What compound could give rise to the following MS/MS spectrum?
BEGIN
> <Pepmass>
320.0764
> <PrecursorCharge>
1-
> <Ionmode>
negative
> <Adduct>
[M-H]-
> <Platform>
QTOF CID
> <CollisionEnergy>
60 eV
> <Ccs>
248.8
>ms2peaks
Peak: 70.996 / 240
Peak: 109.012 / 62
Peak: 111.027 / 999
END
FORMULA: C16H16FNO3S
NAME: 3-[(3,5-dimethylthiophen-2-yl)formamido]-2-(4-fluorophenyl)propanoic acid
SMILES: c1cc(F)ccc1C(CNC(=O)c1sc(C)cc1C)C(=O)O
